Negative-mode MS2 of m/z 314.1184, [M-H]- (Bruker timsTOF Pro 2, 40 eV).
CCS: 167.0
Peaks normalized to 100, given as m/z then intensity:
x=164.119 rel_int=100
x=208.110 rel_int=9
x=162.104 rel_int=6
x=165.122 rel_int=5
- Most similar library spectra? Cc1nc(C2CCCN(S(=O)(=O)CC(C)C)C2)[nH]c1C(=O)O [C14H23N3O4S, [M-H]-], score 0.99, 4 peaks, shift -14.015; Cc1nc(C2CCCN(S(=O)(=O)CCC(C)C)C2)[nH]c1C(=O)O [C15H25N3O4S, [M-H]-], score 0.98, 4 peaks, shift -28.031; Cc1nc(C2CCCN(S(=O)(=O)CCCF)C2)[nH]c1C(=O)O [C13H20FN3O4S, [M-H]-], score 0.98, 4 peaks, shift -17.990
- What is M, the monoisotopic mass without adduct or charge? 315.1253
- Which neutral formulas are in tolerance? C13H21N3O4S (+1.3 ppm), C10H22FN3O5S (-2.4 ppm), C10H19F2N3O6 (+4.7 ppm), C13H21F4NOS (-7.4 ppm), C13H22ClN5S (-8.8 ppm); 46 CHNOPSFCl formulas within 10 ppm
- From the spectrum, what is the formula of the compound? C13H21N3O4S
- Loss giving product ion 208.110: C3H6O2S
- What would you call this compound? 4-methyl-2-[1-(propane-1-sulfonyl)piperidin-3-yl]-1H-imidazole-5-carboxylic acid
- Write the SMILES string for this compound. CCCS(=O)(=O)N1CCCC(c2nc(C(=O)O)c(C)[nH]2)C1
